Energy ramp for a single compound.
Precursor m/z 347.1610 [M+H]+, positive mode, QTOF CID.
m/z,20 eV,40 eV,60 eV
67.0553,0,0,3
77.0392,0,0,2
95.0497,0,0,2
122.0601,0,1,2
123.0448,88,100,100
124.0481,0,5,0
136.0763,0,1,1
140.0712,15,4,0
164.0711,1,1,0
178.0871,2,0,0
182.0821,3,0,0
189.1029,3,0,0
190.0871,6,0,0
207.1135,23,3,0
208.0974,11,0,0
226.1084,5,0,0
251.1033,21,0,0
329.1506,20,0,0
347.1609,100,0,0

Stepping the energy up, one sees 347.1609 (C18H23N2O5+) lose its lead to 123.0448 (C7H7O2+).
{"formula": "C18H22N2O5", "smiles": "Cc1cc(C)c(C(=O)NC2COCC2NC(=O)c2oc(C)cc2C)o1"}
